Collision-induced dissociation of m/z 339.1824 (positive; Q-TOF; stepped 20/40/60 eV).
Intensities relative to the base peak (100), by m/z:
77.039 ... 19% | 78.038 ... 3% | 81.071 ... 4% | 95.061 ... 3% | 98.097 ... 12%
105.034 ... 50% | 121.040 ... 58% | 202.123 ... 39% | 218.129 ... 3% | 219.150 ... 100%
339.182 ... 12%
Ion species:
[M+H]+
Give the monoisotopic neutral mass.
338.1743
Composition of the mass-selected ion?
C19H23N4O2+
Which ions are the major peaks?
219.150 C13H19N2O+; 202.123 C13H16NO+; 121.040 C6H5N2O+; 105.034 C7H5O+; 98.097 C6H12N+; 95.061 C5H7N2+; 81.071 C6H9+; 77.039 C6H5+
m/z 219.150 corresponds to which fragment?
C13H19N2O+
Neutral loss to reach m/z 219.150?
C6H4N2O
Is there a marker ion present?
105.034 = benzoyl; 77.039 = phenyl
What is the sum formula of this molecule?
C19H22N4O2
Number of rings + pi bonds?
11
Anyone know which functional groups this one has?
amide, urea, benzene ring, pyridine, piperidine
What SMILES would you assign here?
c1ccc(NC(=O)N2CCCCC2CNC(=O)c2ccccc2)cn1
What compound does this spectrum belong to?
2-[(phenylformamido)methyl]-N-(pyridin-3-yl)piperidine-1-carboxamide
